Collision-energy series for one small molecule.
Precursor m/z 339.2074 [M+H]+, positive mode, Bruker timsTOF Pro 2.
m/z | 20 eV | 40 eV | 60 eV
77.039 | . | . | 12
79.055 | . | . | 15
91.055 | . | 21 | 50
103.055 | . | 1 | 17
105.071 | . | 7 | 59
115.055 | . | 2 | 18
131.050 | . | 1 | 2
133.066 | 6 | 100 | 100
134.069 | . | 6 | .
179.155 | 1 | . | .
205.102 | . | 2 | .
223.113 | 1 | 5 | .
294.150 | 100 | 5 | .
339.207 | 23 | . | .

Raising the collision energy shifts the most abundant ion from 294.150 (C19H20NO2+) to 133.066 (C9H9O+).
Dominant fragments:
294.150 C19H20NO2+; 133.066 C9H9O+; 115.055 C9H7+; 105.071 C8H9+; 103.055 C8H7+; 91.055 C7H7+; 79.055 C6H7+; 77.039 C6H5+
Give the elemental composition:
C21H26N2O2
Canonical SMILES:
CN(C)CCN(Cc1ccccc1)C(=O)C1OCCc2ccccc21
